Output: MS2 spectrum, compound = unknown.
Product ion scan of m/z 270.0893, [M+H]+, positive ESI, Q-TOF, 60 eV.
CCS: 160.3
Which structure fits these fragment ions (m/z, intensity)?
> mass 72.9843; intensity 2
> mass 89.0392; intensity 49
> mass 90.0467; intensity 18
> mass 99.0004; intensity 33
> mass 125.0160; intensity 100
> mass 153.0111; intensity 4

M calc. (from [M+H]+): 270.0893 - 1.0073 = 269.0820 Da
Accurate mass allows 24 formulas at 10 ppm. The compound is C13H16ClNO3 (+0.6 ppm, 6 rings plus double bonds).
Peak-by-peak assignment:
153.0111 C8H6ClO+, loss of C5H11NO2
125.0160 C7H6Cl+, loss of C6H11NO3; chlorobenzyl
90.0467 C7H6+, loss of C6H11ClNO3
89.0392 C7H5+, loss of C6H12ClNO3
Fragmentation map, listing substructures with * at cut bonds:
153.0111 *C(=O)c1cccc(Cl)c1C
125.0160 *c1cccc(Cl)c1C
90.0467 *c1cccc(*)c1C
89.0392 *c1cccc(*)c1C
Conclusion: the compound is Cc1c(Cl)cccc1C(=O)NC(C(=O)O)C(C)C, formula C13H16ClNO3.
